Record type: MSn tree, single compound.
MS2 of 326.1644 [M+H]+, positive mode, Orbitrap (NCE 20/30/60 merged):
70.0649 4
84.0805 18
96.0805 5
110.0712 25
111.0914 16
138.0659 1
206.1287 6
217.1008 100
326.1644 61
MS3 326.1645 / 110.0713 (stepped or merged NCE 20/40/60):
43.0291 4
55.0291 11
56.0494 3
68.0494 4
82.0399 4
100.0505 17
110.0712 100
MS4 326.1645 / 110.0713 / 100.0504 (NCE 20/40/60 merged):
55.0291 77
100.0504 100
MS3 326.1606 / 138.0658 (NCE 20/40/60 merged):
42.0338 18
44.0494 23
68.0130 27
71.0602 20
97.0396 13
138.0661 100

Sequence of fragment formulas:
C14H24N5O2S+, minus C9H16N2O2S gives C5H8N3+
formula: C14H23N5O2S
smiles: O=S(=O)(NC1CCCN(Cc2nnc3n2CCC3)C1)C1CC1
